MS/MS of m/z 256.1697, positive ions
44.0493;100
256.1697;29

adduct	[M+H]+
neutral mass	255.1623
candidate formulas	C17H21NO (+0.4 ppm), C7H19F2N7O (+2.0 ppm), C14H22FNO2 (-4.1 ppm); 4 CHNOPSFCl formulas within 5 ppm
formula	C17H21NO
precursor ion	C17H22NO+
instrument	Orbitrap ID-X
collision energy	NCE 20
